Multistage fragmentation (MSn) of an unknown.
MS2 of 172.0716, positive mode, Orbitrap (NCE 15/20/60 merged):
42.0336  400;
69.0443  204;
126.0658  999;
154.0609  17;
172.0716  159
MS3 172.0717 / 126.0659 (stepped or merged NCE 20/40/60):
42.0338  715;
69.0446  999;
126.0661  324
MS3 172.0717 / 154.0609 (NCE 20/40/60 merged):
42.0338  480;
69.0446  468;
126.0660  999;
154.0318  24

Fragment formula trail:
C6H10N3O3+, minus CH2O2 gives C5H8N3O+
C6H10N3O3+, minus H2O gives C6H8N3O2+
1. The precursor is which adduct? [M+H]+
2. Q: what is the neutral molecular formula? C6H9N3O3
3. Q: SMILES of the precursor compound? C(C(=O)O)n1nc(C)n(C)c1=O
